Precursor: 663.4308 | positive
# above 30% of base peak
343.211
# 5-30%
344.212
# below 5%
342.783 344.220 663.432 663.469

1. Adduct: [2M+Na]+
2. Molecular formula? C17H28N4O2
3. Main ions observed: 343.211 C17H28N4NaO2+
4. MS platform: Bruker timsTOF Pro 2
5. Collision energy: 20 eV
6. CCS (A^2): 268.2
